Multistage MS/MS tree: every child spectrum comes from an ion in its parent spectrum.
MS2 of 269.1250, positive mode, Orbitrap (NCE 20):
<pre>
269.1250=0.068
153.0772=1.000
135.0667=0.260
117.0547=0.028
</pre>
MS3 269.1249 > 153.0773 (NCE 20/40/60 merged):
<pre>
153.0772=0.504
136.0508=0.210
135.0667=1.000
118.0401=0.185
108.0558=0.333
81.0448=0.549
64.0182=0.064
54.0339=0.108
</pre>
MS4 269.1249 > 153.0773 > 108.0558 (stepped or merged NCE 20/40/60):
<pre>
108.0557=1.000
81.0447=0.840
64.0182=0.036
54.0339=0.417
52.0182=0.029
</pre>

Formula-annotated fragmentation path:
C11H17N4O4+ -(C5H8O3)-> C6H9N4O+ -(CH3NO)-> C5H6N3+
1. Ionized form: [M+H]+
2. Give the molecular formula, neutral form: C11H16N4O4
3. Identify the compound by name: pentostatin
4. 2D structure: OCC1OC(n2cnc3c2NC=NCC3O)CC1O
5. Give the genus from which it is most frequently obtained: Streptomyces
